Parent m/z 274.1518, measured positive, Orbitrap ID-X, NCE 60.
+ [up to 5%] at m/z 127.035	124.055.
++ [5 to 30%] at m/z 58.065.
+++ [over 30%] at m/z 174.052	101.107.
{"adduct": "[M+H]+", "formula": "C13H18F3N3", "smiles": "CN1CCN(Cc2ccc(N)cc2C(F)(F)F)CC1"}
